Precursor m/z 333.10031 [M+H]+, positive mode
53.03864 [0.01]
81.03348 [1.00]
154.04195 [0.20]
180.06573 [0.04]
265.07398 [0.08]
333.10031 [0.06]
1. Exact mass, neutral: 332.0928
2. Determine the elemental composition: C17H17ClN2O3
3. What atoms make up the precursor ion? C17H18ClN2O3+
4. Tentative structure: Cc1ccc(N2CC(C(=O)NCc3ccco3)CC2=O)cc1Cl
5. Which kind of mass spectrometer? Orbitrap ID-X
6. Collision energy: NCE 20%
